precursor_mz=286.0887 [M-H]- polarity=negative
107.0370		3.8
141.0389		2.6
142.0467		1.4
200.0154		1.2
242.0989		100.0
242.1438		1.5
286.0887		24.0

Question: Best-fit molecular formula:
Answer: C13H15F2NO4
Question: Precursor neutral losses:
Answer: CO2 (carbon dioxide) to 242.0989
Question: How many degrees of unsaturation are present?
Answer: 6
Question: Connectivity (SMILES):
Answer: CC(C)(C)OC(=O)Nc1ccc(C(F)(F)C(=O)O)cc1
Question: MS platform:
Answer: Orbitrap ID-X
Question: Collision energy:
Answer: 15% (normalized)
